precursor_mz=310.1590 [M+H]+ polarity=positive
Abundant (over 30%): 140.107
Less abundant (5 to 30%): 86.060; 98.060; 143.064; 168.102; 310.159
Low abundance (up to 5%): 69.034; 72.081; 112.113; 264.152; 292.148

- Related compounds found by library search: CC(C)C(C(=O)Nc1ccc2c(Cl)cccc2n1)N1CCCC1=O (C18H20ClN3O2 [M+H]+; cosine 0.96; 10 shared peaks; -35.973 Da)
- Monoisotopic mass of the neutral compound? 309.1511
- Empirical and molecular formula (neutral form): C15H23N3O2S
- Key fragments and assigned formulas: 168.102 C9H14NO2+; 140.107 C8H14NO+; 86.060 C4H8NO+
- Characteristic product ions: 72.081 = valine immonium
- Structure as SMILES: C1CCC(=O)N1C(C(=O)Nc1ncc(C(C)C)s1)C(C)C
- Which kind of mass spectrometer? Bruker timsTOF Pro 2
- Which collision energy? stepped 20/40/60 eV
- CCS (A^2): 174.4
